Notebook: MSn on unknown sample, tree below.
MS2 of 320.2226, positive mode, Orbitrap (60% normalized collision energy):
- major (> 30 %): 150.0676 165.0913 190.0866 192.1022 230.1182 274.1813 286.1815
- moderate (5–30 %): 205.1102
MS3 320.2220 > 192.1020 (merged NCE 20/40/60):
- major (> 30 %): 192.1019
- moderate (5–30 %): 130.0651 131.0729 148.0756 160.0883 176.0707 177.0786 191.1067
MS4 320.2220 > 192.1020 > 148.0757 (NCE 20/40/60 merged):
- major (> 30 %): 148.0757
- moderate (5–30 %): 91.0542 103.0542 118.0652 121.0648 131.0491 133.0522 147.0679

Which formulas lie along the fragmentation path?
C19H30NO3+ -(C8H16O)-> C11H14NO2+ -(C2H4O)-> C9H10NO+
- Adduct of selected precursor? [M+H]+
- Best-fit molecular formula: C19H29NO3
- In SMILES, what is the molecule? COc1cc2c(cc1OC)C1CC(O)C(CC(C)C)CN1CC2
